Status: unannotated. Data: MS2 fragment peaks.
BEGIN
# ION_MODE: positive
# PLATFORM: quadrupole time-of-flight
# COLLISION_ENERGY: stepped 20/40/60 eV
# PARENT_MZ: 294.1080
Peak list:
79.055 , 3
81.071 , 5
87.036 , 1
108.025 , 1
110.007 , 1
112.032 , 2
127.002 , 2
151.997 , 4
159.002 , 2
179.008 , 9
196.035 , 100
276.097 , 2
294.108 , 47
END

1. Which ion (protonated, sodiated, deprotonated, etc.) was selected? [M+H]+
2. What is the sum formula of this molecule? C14H16FN3OS
3. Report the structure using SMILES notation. N(c1ncc(F)c(-c2ccsc2)n1)C1CCC(CO)C1
